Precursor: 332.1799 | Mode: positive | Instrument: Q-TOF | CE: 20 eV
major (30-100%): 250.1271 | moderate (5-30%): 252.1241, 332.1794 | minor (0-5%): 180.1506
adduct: [M+H]+
neutral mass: 331.1718
formula: C18H25N3OS
groups: amide, piperidine, thiophene, pyrazole
smiles: Cc1cnn(CC2CCCCN2C(=O)CCCc2cccs2)c1
